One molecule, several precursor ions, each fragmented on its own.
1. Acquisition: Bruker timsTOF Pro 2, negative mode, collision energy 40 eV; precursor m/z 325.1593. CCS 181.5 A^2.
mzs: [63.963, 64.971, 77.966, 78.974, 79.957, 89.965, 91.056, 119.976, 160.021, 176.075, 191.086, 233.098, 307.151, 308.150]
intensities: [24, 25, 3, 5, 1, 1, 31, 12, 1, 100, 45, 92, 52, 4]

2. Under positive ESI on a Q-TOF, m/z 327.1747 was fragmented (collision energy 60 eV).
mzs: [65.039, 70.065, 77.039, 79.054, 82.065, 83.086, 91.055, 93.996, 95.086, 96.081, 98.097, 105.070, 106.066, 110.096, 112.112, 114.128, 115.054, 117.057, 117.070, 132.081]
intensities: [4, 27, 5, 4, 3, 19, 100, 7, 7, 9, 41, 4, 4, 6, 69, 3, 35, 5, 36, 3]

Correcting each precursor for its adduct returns 326.1666 from 325.1593 as [M-H]-; 326.1674 from 327.1747 as [M+H]+.
Question: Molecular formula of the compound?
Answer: C16H26N2O3S
Question: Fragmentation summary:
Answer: from the [M-H]- precursor, 307.151 C16H23N2O2S-, 233.098 C9H17N2O3S-, 191.086 C7H15N2O2S-, 176.075 C7H14NO2S-, 91.056 C7H7-
Question: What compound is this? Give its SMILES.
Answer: CC1CC(C)CN(S(=O)(=O)NCC(O)Cc2ccccc2)C1
Question: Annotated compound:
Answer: 1-{[(3,5-dimethylpiperidin-1-yl)sulfonyl]amino}-3-phenylpropan-2-ol
